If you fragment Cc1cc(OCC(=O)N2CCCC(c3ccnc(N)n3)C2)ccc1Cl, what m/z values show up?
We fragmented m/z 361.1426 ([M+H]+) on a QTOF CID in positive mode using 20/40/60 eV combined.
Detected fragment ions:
strong (>30%): 162.103 361.144
medium (5-30%): 122.072 136.088 146.073 147.080 148.087 177.114
Ion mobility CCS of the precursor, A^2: 173.5
